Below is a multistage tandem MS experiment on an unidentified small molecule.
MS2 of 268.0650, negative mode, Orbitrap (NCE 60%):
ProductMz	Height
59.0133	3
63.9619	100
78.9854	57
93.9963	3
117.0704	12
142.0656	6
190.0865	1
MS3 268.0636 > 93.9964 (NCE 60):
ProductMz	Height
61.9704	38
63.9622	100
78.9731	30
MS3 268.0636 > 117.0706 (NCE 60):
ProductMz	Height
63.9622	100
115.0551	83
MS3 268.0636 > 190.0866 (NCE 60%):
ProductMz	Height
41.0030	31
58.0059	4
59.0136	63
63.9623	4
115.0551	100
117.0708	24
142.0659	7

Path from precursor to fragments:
C12H14NO4S- -(C11H10O2)-> CH4NO2S-
C12H14NO4S- -(C3H5NO4S)-> C9H9-
C12H14NO4S- -(CH2O2S)-> C11H12NO2-
Give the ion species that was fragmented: [M-H]-. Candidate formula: C12H15NO4S. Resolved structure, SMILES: CS(=O)(=O)N1CCc2ccccc2C1CC(=O)O.
